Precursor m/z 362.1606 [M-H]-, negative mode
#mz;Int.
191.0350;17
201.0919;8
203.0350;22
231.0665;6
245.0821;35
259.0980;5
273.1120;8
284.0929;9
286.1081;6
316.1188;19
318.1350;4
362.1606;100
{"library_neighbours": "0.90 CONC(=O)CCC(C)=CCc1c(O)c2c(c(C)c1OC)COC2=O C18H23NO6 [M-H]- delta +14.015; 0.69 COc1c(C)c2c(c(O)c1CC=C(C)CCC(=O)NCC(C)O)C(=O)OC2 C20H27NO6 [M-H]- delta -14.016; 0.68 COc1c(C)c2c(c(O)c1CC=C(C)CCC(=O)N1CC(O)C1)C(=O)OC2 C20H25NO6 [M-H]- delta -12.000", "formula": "C19H25NO6", "precursor_ion": "C19H24NO6-", "neutral_losses": "C2H6O (ethanol) to 316.1188", "smiles": "C(C)(=CCc1c(O)c2c(c(C)c1OC)COC2=O)CCC(=O)NOCC", "instrument": "Bruker timsTOF Pro 2", "collision_energy": "stepped 20/40/60 eV", "ccs": "186.7"}
